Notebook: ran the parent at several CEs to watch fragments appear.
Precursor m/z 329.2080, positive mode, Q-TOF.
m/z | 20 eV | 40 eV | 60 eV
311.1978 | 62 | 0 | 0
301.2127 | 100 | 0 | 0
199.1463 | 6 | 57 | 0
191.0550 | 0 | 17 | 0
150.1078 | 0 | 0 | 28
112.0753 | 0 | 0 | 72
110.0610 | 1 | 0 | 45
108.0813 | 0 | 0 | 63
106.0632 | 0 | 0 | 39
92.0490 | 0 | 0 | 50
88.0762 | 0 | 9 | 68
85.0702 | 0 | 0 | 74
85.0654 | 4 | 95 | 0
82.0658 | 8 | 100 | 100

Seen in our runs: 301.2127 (C16H25N6+) tops the low-energy scan, 82.0658 (C5H8N+) tops the high-energy scan.
ADDUCT: [M+H]+
FRAGMENTS: 311.1978 C17H23N6+, 301.2127 C16H25N6+, 112.0753 C6H10NO+, 110.0610 C6H8NO+, 108.0813 C7H10N+, 92.0490 C6H6N+, 82.0658 C5H8N+
FORMULA: C17H24N6O
SMILES: CN(C)C1CCN(C(=O)Nc2cnn(Cc3ccccn3)c2)CC1
